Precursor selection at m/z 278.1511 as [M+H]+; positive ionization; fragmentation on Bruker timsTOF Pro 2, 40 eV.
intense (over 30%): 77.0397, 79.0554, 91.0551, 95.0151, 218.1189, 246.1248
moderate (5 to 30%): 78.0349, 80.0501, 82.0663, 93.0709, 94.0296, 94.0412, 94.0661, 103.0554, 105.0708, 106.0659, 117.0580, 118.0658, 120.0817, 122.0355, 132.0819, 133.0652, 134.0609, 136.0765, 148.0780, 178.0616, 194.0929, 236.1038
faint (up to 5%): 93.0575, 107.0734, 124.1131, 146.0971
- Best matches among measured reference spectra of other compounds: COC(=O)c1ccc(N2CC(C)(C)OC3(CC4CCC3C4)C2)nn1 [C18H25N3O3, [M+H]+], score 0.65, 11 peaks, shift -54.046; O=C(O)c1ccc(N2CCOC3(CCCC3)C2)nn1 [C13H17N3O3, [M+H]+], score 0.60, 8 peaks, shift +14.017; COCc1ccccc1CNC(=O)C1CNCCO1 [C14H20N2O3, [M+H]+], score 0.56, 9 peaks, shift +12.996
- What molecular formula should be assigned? C14H19N3O3
- What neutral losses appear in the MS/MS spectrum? CH4O (methanol) to 246.1248
- Top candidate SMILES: COC(=O)c1ccc(N2CC(C)OC(C3CC3)C2)nn1
